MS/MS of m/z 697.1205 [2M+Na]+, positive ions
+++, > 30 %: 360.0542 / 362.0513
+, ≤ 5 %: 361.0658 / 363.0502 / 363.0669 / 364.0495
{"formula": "C15H16ClN3O2S", "fragments": "360.0542 C15H16ClN3NaO2S+", "instrument": "Bruker timsTOF Pro 2", "collision_energy": "20/40/60 eV combined", "ccs": "248.3"}
